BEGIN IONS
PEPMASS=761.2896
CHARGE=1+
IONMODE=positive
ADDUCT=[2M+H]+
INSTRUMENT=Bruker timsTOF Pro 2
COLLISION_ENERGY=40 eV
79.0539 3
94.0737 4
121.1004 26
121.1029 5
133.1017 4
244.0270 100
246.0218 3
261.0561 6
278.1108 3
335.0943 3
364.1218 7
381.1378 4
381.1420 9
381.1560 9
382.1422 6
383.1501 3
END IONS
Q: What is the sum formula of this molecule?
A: C18H24N2O5S
Q: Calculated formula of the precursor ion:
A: C36H49N4O10S2+
Q: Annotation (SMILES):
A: COc1ccc(S(N)(=O)=O)c(OC)c1C(=O)N1CC2(CCC2)C1C1CC1
